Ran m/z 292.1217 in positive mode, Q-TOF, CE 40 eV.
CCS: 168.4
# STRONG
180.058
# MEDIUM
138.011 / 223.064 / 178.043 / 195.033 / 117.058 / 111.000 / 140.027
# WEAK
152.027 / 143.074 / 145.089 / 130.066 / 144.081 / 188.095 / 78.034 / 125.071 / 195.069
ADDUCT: [M+H]+
NEUTRAL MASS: 291.1138
FORMULA: C15H18ClN3O
RDBE: 8
SMILES: C=C1CN(C(=O)NC2CCN(c3ccc(Cl)cc3)C2)C1
